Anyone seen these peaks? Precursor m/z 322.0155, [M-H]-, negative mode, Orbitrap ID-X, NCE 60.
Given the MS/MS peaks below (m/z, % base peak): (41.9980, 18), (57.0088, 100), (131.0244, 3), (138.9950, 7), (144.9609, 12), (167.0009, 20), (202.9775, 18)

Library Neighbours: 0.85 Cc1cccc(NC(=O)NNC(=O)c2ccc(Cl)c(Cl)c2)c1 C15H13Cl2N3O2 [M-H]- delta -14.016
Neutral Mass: 323.0228
Candidate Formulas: C9H16ClF2NO3S2 (-0.1 ppm), C14H11Cl2N3O2 (-0.2 ppm), C7H12F3N3O4S2 (+2.0 ppm); 45 CHNOPSFCl formulas within 5 ppm
Formula: C14H11Cl2N3O2
Diagnostic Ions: 41.9980 = cyanate
Smiles: Clc1ccc(C(=O)NNC(=O)Nc2ccccc2)c(Cl)c1
Name: 2-(2,4-dichlorobenzoyl)-N-phenylhydrazinecarboxamide
